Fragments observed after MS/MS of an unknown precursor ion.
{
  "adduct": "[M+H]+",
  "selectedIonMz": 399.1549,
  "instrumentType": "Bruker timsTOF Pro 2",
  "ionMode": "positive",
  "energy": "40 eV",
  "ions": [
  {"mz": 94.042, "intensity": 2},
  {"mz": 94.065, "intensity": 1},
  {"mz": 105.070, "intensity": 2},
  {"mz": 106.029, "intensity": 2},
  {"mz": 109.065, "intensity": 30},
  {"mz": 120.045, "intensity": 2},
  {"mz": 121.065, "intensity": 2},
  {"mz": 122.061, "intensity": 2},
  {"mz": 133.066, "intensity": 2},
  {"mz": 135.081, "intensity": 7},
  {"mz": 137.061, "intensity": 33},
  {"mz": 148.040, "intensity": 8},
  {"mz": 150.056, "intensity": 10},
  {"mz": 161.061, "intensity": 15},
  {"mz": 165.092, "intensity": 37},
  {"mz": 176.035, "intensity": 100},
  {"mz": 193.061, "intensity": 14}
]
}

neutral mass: 398.1478
formula: C21H22N2O6
smiles: CCOC(=O)CC(NC(=O)c1ccc2c(c1)OCC(=O)N2)c1cccc(OC)c1
